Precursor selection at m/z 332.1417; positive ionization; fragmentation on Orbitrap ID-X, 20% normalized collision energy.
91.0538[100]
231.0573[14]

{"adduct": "[M+H]+", "candidate_formulas": "C11H24Cl2FN5O (+0.7 ppm), C19H22ClNO2 (+1.6 ppm), C16H23ClFNO3 (-1.9 ppm), C11H20F3N3O5 (-3.3 ppm), C10H26N3O5PS (+4.1 ppm); 26 CHNOPSFCl formulas within 5 ppm", "formula": "C19H22ClNO2", "smiles": "c1(OCc2ccccc2)ccc(CNCC2CCCO2)cc1Cl", "name": "N-[4-(benzyloxy)-3-chlorobenzyl]-N-(tetrahydro-2-furanylmethyl)amine"}
